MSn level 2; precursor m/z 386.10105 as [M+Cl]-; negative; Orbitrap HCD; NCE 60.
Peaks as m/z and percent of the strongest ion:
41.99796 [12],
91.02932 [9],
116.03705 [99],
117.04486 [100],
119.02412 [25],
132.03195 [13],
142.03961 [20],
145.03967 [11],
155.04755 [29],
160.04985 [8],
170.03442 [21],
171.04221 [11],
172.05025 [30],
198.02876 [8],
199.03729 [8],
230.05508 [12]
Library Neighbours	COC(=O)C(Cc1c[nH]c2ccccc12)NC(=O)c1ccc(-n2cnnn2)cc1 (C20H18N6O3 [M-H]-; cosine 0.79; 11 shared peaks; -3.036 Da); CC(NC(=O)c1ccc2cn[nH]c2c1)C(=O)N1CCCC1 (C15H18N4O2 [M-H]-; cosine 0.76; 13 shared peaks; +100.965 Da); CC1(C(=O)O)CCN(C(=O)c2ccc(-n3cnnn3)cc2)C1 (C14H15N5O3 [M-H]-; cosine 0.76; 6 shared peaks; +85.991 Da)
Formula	C18H17N5O3
Precursor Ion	C18H17ClN5O3-
Rdbe	13
Smiles	COC(=O)C(Cc1ccccc1)NC(=O)c1cccc(-n2cnnn2)c1
